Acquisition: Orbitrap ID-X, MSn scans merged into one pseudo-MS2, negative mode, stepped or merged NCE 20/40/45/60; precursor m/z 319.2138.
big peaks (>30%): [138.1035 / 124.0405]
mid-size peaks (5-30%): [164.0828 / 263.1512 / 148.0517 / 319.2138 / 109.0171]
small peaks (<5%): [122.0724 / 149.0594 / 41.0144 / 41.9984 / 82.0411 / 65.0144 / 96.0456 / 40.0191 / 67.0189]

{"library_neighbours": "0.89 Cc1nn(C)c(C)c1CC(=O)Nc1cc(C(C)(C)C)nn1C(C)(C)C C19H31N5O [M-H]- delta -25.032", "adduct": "[M-H]-", "candidate_formulas": "C17H28N4O2 (-0.5 ppm), C17H36OS2 (+1.0 ppm), C10H28N10S (-2.6 ppm), C14H29FN4O3 (-4.0 ppm); 7 CHNOPSFCl formulas within 5 ppm", "formula": "C17H28N4O2", "fragments": "263.1512 C13H19N4O2-; 164.0828 C8H10N3O-; 138.1035 C7H12N3-; 124.0405 C6H6NO2-; 109.0171 C5H3NO2-; 41.9984 CNO-", "diagnostic_ions": "41.9984 = cyanate", "smiles": "CN1CC(C(=O)Nc2cc(C(C)(C)C)nn2C(C)(C)C)CC1=O"}
